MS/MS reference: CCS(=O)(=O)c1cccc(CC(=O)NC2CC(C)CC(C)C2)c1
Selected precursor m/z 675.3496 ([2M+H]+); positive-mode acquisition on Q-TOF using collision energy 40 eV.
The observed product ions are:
111.117,3.1
183.048,3.5
211.043,7.8
228.069,31.7
338.179,100.0
CCS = 259.3
